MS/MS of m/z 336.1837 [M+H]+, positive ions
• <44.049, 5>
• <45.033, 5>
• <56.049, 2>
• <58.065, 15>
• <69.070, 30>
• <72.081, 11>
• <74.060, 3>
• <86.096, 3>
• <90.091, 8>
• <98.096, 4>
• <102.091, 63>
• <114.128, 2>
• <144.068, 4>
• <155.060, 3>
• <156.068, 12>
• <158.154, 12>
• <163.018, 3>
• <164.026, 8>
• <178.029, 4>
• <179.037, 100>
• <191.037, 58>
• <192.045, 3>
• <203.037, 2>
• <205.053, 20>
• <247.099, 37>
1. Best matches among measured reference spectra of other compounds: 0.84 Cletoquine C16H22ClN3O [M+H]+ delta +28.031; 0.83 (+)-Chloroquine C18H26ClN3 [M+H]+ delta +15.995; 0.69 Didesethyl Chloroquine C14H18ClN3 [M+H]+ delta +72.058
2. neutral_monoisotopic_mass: 335.1764
3. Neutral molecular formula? C18H26ClN3O
4. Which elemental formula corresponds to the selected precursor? C18H27ClN3O+
5. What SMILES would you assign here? C(CCC(C)Nc1ccnc2cc(Cl)ccc12)N(CC)CCO
6. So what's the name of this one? Hydroxychloroquine
7. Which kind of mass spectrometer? Orbitrap ID-X
8. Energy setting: NCE 60%
